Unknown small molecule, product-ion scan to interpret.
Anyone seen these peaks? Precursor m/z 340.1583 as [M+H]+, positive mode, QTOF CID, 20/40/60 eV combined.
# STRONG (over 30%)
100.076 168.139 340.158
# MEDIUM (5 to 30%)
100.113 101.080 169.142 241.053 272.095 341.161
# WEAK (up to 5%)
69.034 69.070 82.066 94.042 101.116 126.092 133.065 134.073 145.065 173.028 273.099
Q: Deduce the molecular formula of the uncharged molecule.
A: C17H25NO4S
Q: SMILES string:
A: c1cc(OCCCC(=O)N(C)C2CCCC2)ccc1S(C)(=O)=O
